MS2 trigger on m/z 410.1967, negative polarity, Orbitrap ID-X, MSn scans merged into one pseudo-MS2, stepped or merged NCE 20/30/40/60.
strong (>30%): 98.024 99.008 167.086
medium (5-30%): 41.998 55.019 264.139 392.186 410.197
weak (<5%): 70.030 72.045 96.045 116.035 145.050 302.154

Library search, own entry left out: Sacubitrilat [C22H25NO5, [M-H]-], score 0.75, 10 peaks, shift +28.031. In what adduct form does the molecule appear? [M-H]-. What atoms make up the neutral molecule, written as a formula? C24H29NO5. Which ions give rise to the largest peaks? 392.186 C24H26NO4-, 264.139 C18H18NO-, 167.086 C13H11-, 99.008 C4H3O3-, 98.024 C4H4NO2-, 72.045 C3H6NO-, 55.019 C3H3O-, 41.998 CNO-. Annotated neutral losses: H2O (water) to 392.186. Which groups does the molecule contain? carboxylic acid; ester; amide; benzene ring. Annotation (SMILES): CCOC(=O)C(C)CC(Cc1ccc(-c2ccccc2)cc1)NC(=O)CCC(=O)O. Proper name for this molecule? Sacubitril.
